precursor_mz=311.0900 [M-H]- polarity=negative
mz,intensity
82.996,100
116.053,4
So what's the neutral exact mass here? 312.0966. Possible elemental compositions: C8H17ClF4N4O2 (-1.1 ppm), C14H20N2O2S2 (+2.1 ppm), C12H22FO4PS (+3.9 ppm), C11H18F2N2O4S (+5.6 ppm), C12H11F3N6O (+8.4 ppm); 56 CHNOPSFCl formulas within 10 ppm. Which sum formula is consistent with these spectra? C14H20N2O2S2. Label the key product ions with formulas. 116.053 C5H10NS-; 82.996 C4H3S-. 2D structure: C1CCC(SCC)C1NC(=O)CNC(=O)c1cccs1. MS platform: Bruker timsTOF Pro 2. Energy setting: 60 eV. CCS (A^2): 172.8.
